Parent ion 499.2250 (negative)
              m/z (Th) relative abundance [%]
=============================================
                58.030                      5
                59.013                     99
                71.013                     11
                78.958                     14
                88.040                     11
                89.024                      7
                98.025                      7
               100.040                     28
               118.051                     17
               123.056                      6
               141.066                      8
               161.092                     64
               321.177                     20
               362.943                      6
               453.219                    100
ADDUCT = [M+HCOO]-
NEUTRAL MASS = 454.2275
FORMULA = C17H34N4O10
PRECURSOR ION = C18H35N4O12-
FRAGMENTS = 453.219 C17H33N4O10-, 321.177 C12H25N4O6-, 161.092 C6H13N2O3-, 118.051 C4H8NO3-, 100.040 C4H6NO2-, 88.040 C3H6NO2-, 71.013 C3H3O2-, 59.013 C2H3O2-
NEUTRAL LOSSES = CH2O2 (formic acid from the adduct) to 453.219
DIAGNOSTIC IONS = 59.013 = acetate or sugar cross-ring ion
CLASS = Organooxygen compounds / Carbohydrates and carbohydrate conjugates
NP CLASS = Carbohydrates > Polyols > Amino cyclitols
NAME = ribostamycin
SMILES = NCC1OC(OC2C(N)CC(N)C(O)C2OC2OC(CO)C(O)C2O)C(N)C(O)C1O
REPORTED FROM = Streptomyces ribosidificus, Streptomyces fradiae
INSTRUMENT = Orbitrap ID-X, MSn scans merged into one pseudo-MS2
COLLISION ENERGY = NCE 15/20/40/60 merged
